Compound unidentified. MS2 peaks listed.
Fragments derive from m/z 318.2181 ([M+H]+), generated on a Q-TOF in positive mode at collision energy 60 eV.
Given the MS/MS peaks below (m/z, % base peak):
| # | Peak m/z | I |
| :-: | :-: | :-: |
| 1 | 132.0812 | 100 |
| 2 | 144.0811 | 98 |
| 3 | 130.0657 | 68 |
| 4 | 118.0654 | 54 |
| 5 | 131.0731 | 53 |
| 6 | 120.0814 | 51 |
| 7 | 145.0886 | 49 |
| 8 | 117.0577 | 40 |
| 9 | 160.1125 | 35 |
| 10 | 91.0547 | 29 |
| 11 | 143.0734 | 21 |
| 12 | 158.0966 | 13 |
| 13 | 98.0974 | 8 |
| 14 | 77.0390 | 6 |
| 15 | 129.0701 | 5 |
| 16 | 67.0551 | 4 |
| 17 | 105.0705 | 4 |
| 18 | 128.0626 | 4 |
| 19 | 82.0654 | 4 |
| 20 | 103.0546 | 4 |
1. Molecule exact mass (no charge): 317.2103
2. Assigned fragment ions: 145.0886 C10H11N+; 144.0811 C10H10N+; 132.0812 C9H10N+; 131.0731 C9H9N+; 130.0657 C9H8N+; 120.0814 C8H10N+; 118.0654 C8H8N+; 117.0577 C8H7N+
3. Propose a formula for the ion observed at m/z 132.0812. C9H10N+
4. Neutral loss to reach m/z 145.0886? C8H17N2O2
5. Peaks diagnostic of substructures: 91.0547 = benzyl/tropylium
6. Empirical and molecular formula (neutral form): C18H27N3O2
7. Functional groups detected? alcohol, aniline nitrogen, urea, benzene ring
8. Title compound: 3-{[1-(hydroxymethyl)cyclopropyl]methyl}-3-methyl-1-[(1-methyl-1,2,3,4-tetrahydroquinolin-4-yl)methyl]urea
9. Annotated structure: CN(CC1(CO)CC1)C(=O)NCC1CCN(C)c2ccccc21
